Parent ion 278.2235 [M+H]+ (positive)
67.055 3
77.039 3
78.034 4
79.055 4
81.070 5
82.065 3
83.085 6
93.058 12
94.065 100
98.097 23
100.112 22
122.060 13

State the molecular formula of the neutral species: C16H27N3O. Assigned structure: CC(CCc1cccn1C)NC(=O)N1CCCCCC1. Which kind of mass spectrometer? Bruker timsTOF Pro 2. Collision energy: 60 eV. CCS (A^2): 166.5.
